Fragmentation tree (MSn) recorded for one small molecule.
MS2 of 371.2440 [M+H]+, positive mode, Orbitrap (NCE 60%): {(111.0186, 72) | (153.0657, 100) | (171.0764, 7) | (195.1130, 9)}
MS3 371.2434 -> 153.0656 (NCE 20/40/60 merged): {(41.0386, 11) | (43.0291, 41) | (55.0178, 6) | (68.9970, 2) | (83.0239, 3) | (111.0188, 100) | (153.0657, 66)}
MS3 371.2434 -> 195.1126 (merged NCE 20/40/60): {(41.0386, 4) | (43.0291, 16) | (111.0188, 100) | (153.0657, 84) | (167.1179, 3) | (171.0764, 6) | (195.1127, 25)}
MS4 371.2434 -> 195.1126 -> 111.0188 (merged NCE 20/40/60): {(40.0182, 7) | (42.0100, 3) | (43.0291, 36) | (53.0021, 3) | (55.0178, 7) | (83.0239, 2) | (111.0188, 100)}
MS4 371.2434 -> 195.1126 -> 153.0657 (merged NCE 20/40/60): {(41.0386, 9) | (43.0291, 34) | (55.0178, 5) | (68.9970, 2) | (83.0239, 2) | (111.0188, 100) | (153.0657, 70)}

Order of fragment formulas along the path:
C21H31N4O2+ -(C14H22N2)-> C7H9N2O2+
C21H31N4O2+ -(C11H16N2)-> C10H15N2O2+ -(C3H6)-> C7H9N2O2+
Based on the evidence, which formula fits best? C21H30N4O2
Proposed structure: CCCOc1nn(CCC)cc1C(=O)N1CCN(Cc2ccccc2)CC1
